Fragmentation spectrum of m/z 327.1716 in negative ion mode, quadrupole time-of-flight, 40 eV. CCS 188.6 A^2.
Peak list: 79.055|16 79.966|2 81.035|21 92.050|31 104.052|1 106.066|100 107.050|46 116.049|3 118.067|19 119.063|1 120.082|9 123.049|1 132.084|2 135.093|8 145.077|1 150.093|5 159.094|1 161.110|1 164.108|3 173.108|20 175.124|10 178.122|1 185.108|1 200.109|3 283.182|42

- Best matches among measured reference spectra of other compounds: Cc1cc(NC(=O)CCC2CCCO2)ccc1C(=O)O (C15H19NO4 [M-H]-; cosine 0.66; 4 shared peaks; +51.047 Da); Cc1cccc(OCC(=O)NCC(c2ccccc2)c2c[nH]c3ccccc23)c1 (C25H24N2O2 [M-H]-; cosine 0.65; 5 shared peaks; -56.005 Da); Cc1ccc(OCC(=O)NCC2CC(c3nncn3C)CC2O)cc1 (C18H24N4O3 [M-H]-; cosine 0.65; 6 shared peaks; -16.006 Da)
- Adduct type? [M-H]-
- Candidate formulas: C19H24N2O3 (+0.6 ppm), C14H24F4N2O2 (+4.5 ppm), C12H21FN8O2 (+5.3 ppm); 37 CHNOPSFCl formulas within 10 ppm
- Which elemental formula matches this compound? C19H24N2O3
- Give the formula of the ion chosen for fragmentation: C19H23N2O3-
- Assign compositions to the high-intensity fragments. 283.182 C18H23N2O-; 173.108 C11H13N2-; 118.067 C8H8N-; 107.050 C7H7O-; 106.066 C7H8N-; 92.050 C6H6N-; 81.035 C5H5O-; 79.055 C6H7-
- Determine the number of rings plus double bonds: 9
- Annotated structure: Cc1cc(C(C)N2CCN(c3ccccc3)C(C)C2)oc1C(=O)O
